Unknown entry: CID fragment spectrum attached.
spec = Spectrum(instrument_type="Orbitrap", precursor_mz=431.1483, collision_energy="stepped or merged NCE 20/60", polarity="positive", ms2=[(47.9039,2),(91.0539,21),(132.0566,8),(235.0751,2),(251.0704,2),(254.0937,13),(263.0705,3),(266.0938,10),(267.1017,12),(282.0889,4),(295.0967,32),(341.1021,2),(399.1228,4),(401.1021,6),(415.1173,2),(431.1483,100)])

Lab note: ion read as [M+H]+, so M = 431.1483 - 1.0073 = 430.1410 Da.
Mass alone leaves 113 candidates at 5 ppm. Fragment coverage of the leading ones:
C24H24F2O3S -0.9 ppm, 98%
C14H23ClN10O2S -1.0 ppm, 98%
C15H26F3N4O3PS -1.2 ppm, 98%
C26H22O6 -1.4 ppm, 98%
Equal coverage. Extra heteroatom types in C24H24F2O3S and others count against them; C26H22O6 stands (-1.4 ppm, RDBE 16).
Major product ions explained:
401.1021 C24H17O6+, loss of C2H6
399.1228 C25H19O5+, loss of methanol (CH4O)
295.0967 C18H15O4+, loss of C8H8O2
282.0889 C17H14O4+, loss of C9H9O2
267.1017 C17H15O3+, loss of C9H8O3
266.0938 C17H14O3+, loss of C9H9O3
254.0937 C16H14O3+, loss of C10H9O3
132.0566 C9H8O+, loss of C17H15O5
91.0539 C7H7+, loss of C19H16O6; benzyl/tropylium
Substructures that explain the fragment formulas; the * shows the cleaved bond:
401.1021 *Oc1ccccc1-c1c(*)oc2cc(OCC(=O)OCc3ccccc3)ccc2c1=O
399.1228 *c1ccccc1-c1c(C)oc2cc(OCC(=O)OCc3ccccc3)ccc2c1=O
295.0967 *COc1ccc2c(=O)c(-c3ccccc3OC)c(C)oc2c1
282.0889 *Oc1ccc2c(=O)c(-c3ccccc3OC)c(C)oc2c1
Output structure c1ccccc1COC(=O)COc1ccc2c(=O)c(-c3ccccc3OC)c(C)oc2c1, formula C26H22O6.
Remember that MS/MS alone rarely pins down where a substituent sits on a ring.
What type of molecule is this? Phenylpropanoids and polyketides > Isoflavonoids
